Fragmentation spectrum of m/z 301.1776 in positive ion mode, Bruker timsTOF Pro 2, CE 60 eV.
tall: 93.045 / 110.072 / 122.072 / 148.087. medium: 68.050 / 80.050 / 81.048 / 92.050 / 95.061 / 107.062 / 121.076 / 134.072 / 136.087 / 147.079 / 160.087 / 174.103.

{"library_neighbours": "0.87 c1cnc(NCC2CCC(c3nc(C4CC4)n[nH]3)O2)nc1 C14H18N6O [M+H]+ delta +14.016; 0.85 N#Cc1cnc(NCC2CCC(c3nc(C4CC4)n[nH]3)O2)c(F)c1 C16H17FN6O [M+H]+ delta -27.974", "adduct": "[M+H]+", "formula": "C15H20N6O", "fragments": "148.087 C8H10N3+; 134.072 C7H8N3+; 122.072 C6H8N3+; 110.072 C5H8N3+; 93.045 C5H5N2+", "groups": "pyrimidine", "smiles": "Cc1ccnc(NCC2CCC(c3nc(C4CC4)n[nH]3)O2)n1"}
